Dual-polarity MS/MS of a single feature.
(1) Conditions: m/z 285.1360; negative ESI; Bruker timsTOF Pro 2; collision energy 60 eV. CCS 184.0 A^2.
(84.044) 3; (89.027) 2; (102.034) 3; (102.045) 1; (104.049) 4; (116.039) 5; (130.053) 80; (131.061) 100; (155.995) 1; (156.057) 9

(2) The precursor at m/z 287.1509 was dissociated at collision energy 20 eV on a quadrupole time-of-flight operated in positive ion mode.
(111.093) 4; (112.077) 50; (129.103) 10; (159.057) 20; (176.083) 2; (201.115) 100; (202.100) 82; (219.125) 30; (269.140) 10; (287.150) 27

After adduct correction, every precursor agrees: 286.1433 from 285.1360 as [M-H]-, 286.1436 from 287.1509 as [M+H]+.
FORMULA: C15H18N4O2
FRAGMENTS: from the [M+H]+ precursor, 219.125 C11H15N4O+, 202.100 C11H12N3O+, 201.115 C11H13N4+, 159.057 C9H7N2O+, 112.077 C6H10NO+
SMILES: Cc1ccc2[nH]nc(C(=O)NCCNC(=O)C3CC3)c2c1
